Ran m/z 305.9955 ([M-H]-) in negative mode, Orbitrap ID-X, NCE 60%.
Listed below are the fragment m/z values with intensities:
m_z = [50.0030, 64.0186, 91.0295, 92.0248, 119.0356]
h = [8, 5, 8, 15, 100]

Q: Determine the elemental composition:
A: C12H7Cl2N5O
Q: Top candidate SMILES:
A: O=C(Nc1ccc(Cl)c(Cl)c1)c1ccc2nncn2n1
